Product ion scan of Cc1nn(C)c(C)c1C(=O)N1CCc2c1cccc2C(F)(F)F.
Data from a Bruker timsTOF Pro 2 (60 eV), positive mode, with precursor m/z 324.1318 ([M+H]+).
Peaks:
+++ (30-100%)	166.0468,176.0313,196.0372
++ (5-30%)	110.0835,117.0577,122.0475,137.0714,174.0354
+ (0-5%)	68.0499,80.0499,96.0450,109.0762,119.0293,139.0357,145.0527,146.0406,151.0358,169.0263,186.0530,194.0416
CCS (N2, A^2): 175.1
